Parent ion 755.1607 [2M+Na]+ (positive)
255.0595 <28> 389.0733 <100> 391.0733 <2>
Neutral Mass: 366.0838
Formula: C20H15FN2O2S
Instrument: Bruker timsTOF Pro 2
Collision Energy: 60 eV
Ccs: 267.5
